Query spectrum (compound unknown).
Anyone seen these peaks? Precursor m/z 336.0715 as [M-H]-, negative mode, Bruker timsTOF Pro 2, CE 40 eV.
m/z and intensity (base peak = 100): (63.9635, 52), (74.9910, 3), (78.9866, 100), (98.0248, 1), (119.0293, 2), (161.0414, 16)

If [M-H]- is correct, the neutral compound is 336.0715 + 1.0073 = 337.0788 Da.
Elemental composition C16H16FNO4S (+1.1 ppm, RDBE 9), picked from 82 formulas within 10 ppm.
Assigned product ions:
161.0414 C10H6FO-, loss of C6H9NO3S
78.9866 CH3O2S-, loss of C15H12FNO2
63.9635 O2S-, loss of C16H15FNO2
Substructure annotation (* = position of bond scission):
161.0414 *c1ccc(-c2ccc(F)cc2)o1
Formula C16H16FNO4S - structure CC1(NC(=O)c2ccc(-c3ccc(F)cc3)o2)CCS(=O)(=O)C1.
